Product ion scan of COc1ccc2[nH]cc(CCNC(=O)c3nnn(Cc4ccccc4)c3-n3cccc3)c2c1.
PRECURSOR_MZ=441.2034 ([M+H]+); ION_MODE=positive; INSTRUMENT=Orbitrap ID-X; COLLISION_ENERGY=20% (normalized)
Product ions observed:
91.0540   12; 174.0912   100; 197.1073   4; 223.0867   9; 264.1384   21
268.1194   3; 278.1291   6; 306.1241   8; 441.2032   7
